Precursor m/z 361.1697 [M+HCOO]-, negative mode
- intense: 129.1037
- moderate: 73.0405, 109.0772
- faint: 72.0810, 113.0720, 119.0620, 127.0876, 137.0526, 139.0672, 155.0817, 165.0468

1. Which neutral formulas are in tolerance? C14H22F2N4O2 (+1.3 ppm), C18H30Cl2 (-3.0 ppm), C13H26F2O6 (+5.5 ppm), C12H21F5N4 (+9.0 ppm); 24 CHNOPSFCl formulas within 10 ppm
2. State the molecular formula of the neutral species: C14H22F2N4O2
3. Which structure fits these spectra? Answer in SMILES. Cc1nn(C(F)F)c(C)c1CC(=O)NCC(=O)NC(C)(C)C
4. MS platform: Bruker timsTOF Pro 2
5. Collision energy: 60 eV
6. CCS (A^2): 183.1
